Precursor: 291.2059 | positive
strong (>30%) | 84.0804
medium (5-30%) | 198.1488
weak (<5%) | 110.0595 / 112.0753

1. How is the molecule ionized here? [M+H]+
2. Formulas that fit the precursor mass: C12H27ClN6 (+0.2 ppm), C10H23FN8O (+2.5 ppm), C17H26N2O2 (-2.8 ppm)
3. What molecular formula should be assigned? C17H26N2O2
4. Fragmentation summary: 198.1488 C11H20NO2+; 112.0753 C6H10NO+; 84.0804 C5H10N+
5. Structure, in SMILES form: CCC(C)C(O)C(=O)N1CCCC(Nc2ccccc2)C1
6. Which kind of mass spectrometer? Orbitrap ID-X
7. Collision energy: 30% (normalized)
